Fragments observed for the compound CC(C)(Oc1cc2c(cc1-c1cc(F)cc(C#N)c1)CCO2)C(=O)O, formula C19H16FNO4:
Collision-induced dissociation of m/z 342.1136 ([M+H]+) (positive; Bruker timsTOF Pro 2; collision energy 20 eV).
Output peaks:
69.0342 3 (C4H5O+); 87.0436 7 (C4H7O2+)
255.0667 9; 255.0739 13
256.0784 100 (C15H11FNO2+); 257.0859 9 (C15H12FNO2+)
296.0973 3; 296.1058 13 (C18H15FNO2+)
CCS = 181.2
